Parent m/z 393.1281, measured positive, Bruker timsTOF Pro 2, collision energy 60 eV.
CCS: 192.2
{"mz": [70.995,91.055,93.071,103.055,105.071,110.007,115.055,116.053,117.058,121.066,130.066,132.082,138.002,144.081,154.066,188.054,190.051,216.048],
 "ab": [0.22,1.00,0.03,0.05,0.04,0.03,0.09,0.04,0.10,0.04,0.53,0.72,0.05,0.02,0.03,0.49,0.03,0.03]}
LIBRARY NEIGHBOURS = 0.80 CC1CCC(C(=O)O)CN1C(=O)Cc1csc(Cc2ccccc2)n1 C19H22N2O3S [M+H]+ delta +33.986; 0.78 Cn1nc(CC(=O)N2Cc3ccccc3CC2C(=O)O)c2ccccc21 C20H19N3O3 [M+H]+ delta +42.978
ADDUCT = [M+H]+
CANDIDATE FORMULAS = C14H24F4N2O2S2 (-1.8 ppm), C22H20N2O3S (+3.5 ppm), C17H26FO5PS (-3.7 ppm), C16H25O9P (-7.1 ppm), C12H22ClN8O3P (-8.4 ppm); 161 CHNOPSFCl formulas within 10 ppm
FORMULA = C22H20N2O3S
SMILES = O=C(O)C1CN(C(=O)Cc2csc(Cc3ccccc3)n2)Cc2ccccc21
